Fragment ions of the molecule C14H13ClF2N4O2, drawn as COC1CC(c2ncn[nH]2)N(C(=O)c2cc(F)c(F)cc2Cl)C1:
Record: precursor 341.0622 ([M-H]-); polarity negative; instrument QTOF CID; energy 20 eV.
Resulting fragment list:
  (106.040 16) "C5H4N3-"
  (146.982 2) "C6H2ClF2-"
  (150.067 8) "C7H8N3O-"
  (161.047 44) "C7H5N4O-"
  (163.063 2)
  (171.978 7) "C7HClF2N-"
  (193.073 17) "C8H9N4O2-"
  (200.980 12) "C8H2ClF2NO-"
  (289.029 5) "C13H7ClFN4O-"
  (290.056 2)
  (309.036 29) "C13H8ClF2N4O-"
  (341.061 100) "C14H12ClF2N4O2-"
